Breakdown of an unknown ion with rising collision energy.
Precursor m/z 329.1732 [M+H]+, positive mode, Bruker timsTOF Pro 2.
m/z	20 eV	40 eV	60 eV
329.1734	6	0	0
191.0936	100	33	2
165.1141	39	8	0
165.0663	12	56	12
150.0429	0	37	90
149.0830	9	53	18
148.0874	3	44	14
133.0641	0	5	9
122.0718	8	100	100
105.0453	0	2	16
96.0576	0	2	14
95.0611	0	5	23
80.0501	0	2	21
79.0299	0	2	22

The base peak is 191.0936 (C9H11N4O+) when the collision energy is low and 122.0718 (C6H8N3+) when it is high.
{"fragments": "191.0936 C9H11N4O+; 165.1141 C8H13N4+; 165.0663 C8H9N2O2+; 149.0830 C7H9N4+; 148.0874 C8H10N3+; 122.0718 C6H8N3+; 105.0453 C6H5N2+; 96.0576 C4H6N3+", "formula": "C16H20N6O2", "name": "N-(2-methoxy-5-methylpyridin-3-yl)-4-(pyrimidin-2-yl)piperazine-1-carboxamide", "smiles": "COc1ncc(C)cc1NC(=O)N1CCN(c2ncccn2)CC1"}
